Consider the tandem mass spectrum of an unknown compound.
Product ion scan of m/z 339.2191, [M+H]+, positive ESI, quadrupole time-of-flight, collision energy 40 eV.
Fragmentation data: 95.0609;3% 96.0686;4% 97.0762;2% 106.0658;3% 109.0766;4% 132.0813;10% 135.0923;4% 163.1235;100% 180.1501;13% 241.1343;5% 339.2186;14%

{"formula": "C20H26N4O", "smiles": "C1(=O)Nc2ccccc2CCC1N1CCC(Cc2nccn2C)CC1"}
